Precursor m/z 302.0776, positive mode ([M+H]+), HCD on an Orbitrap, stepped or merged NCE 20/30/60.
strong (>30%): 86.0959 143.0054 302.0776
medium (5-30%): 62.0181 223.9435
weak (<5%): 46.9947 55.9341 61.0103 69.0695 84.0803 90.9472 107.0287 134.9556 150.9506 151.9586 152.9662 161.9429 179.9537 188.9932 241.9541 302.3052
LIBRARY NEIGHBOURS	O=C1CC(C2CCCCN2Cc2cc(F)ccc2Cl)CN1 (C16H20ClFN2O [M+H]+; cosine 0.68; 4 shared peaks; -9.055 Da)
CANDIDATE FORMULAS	C14H17ClFNOS (-0.1 ppm), C7H17ClN5O4P (-1.1 ppm), C10H7F4N7 (+1.4 ppm), C14H11N3O5 (+1.5 ppm), C11H12FN3O6 (-2.3 ppm); 23 CHNOPSFCl formulas within 5 ppm
FORMULA	C14H17ClFNOS
FRAGMENTS	143.0054 C7H5ClF+; 86.0959 C5H12N+; 62.0181 C2H6S+
SMILES	O=C(CSCc1c(F)cccc1Cl)N1CCCCC1
